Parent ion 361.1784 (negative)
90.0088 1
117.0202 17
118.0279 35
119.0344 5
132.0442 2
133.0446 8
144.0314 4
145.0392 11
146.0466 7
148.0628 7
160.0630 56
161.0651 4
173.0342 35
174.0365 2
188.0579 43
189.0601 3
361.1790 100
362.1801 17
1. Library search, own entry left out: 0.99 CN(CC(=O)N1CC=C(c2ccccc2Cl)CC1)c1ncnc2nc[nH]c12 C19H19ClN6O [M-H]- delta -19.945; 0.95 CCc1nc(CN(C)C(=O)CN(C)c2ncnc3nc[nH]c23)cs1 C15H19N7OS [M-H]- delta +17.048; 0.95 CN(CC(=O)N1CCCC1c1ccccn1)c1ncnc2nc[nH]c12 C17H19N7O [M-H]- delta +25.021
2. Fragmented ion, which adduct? [M-H]-
3. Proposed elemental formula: C20H22N6O
4. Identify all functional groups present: amide; benzene ring; imidazole; pyrimidine
5. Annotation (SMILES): C(=O)(CN(C)c1ncnc2nc[nH]c12)N1CC=C(c2ccccc2C)CC1
6. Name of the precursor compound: 2-[methyl(7H-purin-6-yl)amino]-1-[4-(2-methylphenyl)-1,2,3,6-tetrahydropyridin-1-yl]ethan-1-one
7. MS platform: Bruker timsTOF Pro 2
8. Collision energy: stepped 20/40/60 eV
9. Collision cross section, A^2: 202.7
